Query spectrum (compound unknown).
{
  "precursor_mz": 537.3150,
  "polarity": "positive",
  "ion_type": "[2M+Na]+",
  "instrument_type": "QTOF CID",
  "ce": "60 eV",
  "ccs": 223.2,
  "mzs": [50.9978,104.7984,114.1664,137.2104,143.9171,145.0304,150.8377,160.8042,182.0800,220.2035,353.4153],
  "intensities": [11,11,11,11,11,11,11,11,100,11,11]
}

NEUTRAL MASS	257.1627
PRECURSOR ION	C26H46N2NaO8+
FRAGMENTS	182.0800 C9H12NO3+
FORMULA	C13H23NO4
RDBE	3
GROUPS	carboxylic acid; amide; methoxy; pyrrolidine
SMILES	COCC1(C(=O)O)CCCN1C(=O)CC(C)(C)C
